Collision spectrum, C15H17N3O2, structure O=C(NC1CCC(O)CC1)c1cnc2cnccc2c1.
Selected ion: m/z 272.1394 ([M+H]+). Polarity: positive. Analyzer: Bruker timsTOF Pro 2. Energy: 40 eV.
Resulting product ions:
129.046[7] 130.053[5] 131.061[18] 146.072[2] 147.056[2] 159.056[12] 174.067[100] 272.140[12]
Collision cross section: 175.2
